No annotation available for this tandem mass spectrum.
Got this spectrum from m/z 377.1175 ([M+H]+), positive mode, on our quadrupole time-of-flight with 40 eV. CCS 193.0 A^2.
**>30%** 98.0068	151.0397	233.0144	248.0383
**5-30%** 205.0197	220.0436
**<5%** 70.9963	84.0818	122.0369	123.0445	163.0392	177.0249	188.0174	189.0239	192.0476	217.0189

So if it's [M+H]+, the molecule itself is 377.1175 - 1.0073 = 376.1102 Da.
Of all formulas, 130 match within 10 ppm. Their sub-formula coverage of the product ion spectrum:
C15H21FN2O6S -0.6 ppm, 84%
C11H20N8O3S2 +0.7 ppm, 87%
C16H14F2N6O3 +1.8 ppm, 83%
C18H20N2O5S +2.5 ppm, 100%
Given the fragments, C18H20N2O5S is the most plausible formula (+2.5 ppm; RDBE 10).
Formulas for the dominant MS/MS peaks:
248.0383 C12H10NO3S+, loss of C6H11NO2
220.0436 C11H10NO2S+, loss of C7H11NO3
205.0197 C10H7NO2S+, loss of C8H14NO3
188.0174 C10H6NOS+, loss of C8H15NO4
163.0392 C9H7O3+, loss of C9H14N2O2S
151.0397 C8H7O3+, loss of C10H14N2O2S
98.0068 C4H4NS+, loss of C14H17NO5
Here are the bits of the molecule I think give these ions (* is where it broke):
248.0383 *C(=O)c1ccc(OCc2cscn2)c(OC)c1
220.0436 *c1ccc(OCc2cscn2)c(OC)c1
205.0197 *Oc1cc(*)ccc1OCc1cscn1
188.0174 *c1ccc(OCc2cscn2)c(*)c1
Answer: C18H20N2O5S, COc1cc(C(=O)N2CCCC(C(=O)O)C2)ccc1OCc1cscn1
